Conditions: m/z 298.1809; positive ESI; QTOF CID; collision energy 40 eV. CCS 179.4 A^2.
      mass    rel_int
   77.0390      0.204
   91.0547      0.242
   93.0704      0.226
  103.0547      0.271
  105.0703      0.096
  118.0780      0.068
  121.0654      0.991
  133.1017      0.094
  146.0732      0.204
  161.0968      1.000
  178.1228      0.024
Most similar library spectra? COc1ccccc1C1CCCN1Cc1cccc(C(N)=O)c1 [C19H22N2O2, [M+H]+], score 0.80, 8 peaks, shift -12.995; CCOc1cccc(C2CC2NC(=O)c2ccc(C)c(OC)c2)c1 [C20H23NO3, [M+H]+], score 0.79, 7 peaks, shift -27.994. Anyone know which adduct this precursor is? [M+H]+. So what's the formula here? C19H23NO2. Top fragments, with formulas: 161.0968 C11H13O+, 146.0732 C10H10O+, 121.0654 C8H9O+, 105.0703 C8H9+, 103.0547 C8H7+, 93.0704 C7H9+, 91.0547 C7H7+, 77.0390 C6H5+. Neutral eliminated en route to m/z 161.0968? C8H11NO. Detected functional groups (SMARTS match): amide; phenol; benzene ring. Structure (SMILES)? CC(C)(C)c1ccc(C(=O)NCCc2ccc(O)cc2)cc1.
